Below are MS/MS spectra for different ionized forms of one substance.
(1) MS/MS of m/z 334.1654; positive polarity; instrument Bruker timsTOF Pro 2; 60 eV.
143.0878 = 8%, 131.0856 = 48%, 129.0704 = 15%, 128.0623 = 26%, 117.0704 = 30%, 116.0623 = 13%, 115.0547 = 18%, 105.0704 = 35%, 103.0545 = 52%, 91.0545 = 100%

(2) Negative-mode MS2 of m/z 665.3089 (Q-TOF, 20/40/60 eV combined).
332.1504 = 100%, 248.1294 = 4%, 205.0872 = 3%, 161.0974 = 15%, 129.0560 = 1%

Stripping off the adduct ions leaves 333.1581 from 334.1654 as [M+H]+, 333.1581 from 665.3089 as [2M-H]-.
1. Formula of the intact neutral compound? C18H23NO5
2. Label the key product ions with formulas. from the [M+H]+ precursor, 131.0856 C10H11+; 117.0704 C9H9+; 105.0704 C8H9+; 103.0545 C8H7+; 91.0545 C7H7+
3. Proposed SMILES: O=C(O)CC1CN(C(=O)C2(c3ccccc3)CCOCC2)CCO1
